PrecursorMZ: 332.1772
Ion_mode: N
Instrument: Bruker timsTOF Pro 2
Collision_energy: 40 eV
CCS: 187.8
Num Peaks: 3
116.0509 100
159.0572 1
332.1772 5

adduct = [M-H]-
candidate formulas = C21H23N3O (+1.1 ppm), C19H28NO2P (-3.9 ppm), C15H25F2N3O3 (-5.8 ppm), C15H28ClN3O3 (+7.7 ppm); 27 CHNOPSFCl formulas within 10 ppm
formula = C21H23N3O
smiles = O=C(NCCCN1CCc2ccccc2C1)c1cc2ccccc2[nH]1
